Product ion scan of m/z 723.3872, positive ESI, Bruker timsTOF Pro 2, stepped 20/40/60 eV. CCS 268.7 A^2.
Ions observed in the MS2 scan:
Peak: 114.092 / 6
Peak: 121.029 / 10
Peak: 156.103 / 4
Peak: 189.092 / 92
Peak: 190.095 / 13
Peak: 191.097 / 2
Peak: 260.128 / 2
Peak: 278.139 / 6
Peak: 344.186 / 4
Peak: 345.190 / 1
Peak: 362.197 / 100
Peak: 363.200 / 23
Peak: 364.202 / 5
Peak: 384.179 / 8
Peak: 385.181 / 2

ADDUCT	[2M+H]+
NEUTRAL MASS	361.1889
FORMULA	C20H27NO5
FRAGMENTS	362.197 C20H28NO5+; 278.139 C15H20NO4+; 189.092 C12H13O2+; 121.029 C7H5O2+; 114.092 C6H12NO+
SMILES	O=C(O)CCN(C(=O)c1cccc(OC2CCCC2)c1)C1CCOCC1
